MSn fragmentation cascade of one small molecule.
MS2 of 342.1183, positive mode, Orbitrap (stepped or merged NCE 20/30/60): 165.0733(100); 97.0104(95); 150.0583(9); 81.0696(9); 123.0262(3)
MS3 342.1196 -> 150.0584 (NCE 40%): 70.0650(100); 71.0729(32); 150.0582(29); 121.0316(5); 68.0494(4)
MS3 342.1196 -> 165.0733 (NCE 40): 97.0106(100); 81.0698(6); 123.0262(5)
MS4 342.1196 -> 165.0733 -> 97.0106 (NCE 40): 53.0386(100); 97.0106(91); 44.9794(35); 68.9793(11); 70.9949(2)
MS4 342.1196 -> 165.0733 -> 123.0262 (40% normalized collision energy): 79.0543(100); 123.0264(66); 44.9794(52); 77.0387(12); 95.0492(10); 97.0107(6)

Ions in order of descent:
C16H24NO3S2+ -(C11H12OS)-> C5H12NO2S+
C16H24NO3S2+ -(C6H11NO3S)-> C10H13S+ -(C5H8)-> C5H5S+
C16H24NO3S2+ -(C6H11NO3S)-> C10H13S+ -(C3H6)-> C7H7S+
Q: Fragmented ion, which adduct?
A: [M+H]+
Q: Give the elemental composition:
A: C16H23NO3S2
Q: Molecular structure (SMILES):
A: CS(=O)(=O)C1CCN(C(=O)C2(c3cccs3)CCCCC2)C1
